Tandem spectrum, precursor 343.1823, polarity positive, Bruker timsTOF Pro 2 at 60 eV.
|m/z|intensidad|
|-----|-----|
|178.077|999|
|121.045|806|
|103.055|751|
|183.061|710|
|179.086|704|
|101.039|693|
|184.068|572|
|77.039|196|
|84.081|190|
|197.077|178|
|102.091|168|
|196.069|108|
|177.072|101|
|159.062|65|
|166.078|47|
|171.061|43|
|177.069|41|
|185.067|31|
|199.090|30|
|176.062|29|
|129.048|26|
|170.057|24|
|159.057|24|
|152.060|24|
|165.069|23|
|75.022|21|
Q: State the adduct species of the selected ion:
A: [M+H]+
Q: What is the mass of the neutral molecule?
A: 342.1744
Q: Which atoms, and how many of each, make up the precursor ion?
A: C20H24FN2O2+
Q: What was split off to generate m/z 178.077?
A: C6H14FN2O2
Q: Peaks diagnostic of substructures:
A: 77.039 = phenyl
Q: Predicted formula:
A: C20H23FN2O2
Q: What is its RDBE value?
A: 10
Q: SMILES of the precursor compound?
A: C(=O)(NC(Cc1ccccc1)c1ccccc1F)N1CCC(CO)C1
